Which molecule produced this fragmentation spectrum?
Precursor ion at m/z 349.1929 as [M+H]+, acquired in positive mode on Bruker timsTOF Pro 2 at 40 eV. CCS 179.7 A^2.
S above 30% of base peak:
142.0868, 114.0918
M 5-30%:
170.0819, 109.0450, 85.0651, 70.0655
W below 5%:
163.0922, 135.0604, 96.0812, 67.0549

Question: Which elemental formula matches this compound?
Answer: C19H25FN2O3
Question: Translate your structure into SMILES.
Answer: O=C(CN1CCCCC(O)C1=O)NCC1(Cc2ccc(F)cc2)CC1
